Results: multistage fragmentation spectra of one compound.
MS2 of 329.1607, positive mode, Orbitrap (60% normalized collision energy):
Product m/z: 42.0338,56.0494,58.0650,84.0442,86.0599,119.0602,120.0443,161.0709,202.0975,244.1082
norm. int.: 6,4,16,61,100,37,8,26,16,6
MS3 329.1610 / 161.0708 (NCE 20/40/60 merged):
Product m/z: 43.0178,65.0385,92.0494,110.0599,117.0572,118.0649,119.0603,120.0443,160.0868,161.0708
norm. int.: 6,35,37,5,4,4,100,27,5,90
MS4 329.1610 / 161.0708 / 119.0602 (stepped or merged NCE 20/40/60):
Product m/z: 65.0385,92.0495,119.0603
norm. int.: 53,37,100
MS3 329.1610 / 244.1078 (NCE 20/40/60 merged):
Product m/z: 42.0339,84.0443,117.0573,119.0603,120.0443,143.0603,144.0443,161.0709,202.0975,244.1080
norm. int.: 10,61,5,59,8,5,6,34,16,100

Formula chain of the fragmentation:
C17H21N4O3+, minus C8H12N2O2 gives C9H9N2O+, minus C2H2O gives C7H7N2+
C17H21N4O3+, minus C4H7NO gives C13H14N3O2+
Adduct: [M+H]+
Formula: C17H20N4O3
Smiles: Cc1cc(=O)nc(-c2ccc(NC(=O)CC3COCCN3)cc2)[nH]1
